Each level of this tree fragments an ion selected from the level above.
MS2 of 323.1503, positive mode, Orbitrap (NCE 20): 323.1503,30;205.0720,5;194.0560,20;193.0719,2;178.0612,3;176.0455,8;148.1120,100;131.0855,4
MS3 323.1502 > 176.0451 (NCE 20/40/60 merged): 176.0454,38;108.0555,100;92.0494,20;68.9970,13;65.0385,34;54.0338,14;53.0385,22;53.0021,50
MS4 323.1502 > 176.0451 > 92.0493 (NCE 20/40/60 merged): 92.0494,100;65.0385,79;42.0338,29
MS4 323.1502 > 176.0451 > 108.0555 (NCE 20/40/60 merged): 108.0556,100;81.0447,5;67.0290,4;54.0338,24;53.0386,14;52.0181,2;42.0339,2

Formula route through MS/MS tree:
C18H19N4O2+ -(C10H13N)-> C8H6N3O2+ -(C3O2)-> C5H6N3+
How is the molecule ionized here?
[M+H]+
Anyone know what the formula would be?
C18H18N4O2
Report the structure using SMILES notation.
Cc1cc2[nH]c(=O)c(C(=O)N3CCC(c4ccccc4)C3)cn2n1
What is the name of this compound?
2-methyl-6-(3-phenylpyrrolidine-1-carbonyl)-4H,5H-pyrazolo[1,5-a]pyrimidin-5-one
